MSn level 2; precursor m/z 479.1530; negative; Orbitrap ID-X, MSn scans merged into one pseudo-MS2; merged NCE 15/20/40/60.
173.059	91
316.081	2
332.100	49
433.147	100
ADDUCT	[M+HCOO]-
FORMULA	C21H21F3N4O3
NEUTRAL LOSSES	CH2O2 (formic acid from the adduct) to 433.147
RDBE	12
GROUPS	amide, alcohol, aniline nitrogen, benzene ring, trifluoromethyl
SMILES	Cc1nc2ccc(NCc3cccc(C(F)(F)F)c3)cc2n(CCNC(=O)CO)c1=O
